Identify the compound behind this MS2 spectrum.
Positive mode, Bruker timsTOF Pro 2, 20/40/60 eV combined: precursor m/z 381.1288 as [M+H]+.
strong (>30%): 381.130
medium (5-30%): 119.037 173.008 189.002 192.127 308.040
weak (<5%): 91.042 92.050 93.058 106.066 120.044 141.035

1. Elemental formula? C18H21FN2O4S
2. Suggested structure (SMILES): CCN(CC)C(=O)c1cccc(NS(=O)(=O)c2ccc(OC)cc2F)c1
3. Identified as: N,N-diethyl-3-(2-fluoro-4-methoxybenzenesulfonamido)benzamide
